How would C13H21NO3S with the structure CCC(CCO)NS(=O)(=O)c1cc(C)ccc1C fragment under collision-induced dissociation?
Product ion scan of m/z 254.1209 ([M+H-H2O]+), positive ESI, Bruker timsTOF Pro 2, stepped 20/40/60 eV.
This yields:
70.064 4
77.038 16
79.055 36
103.055 17
104.069 2
105.070 100
123.081 5
169.028 7
169.033 17
226.089 16
CCS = 151.8
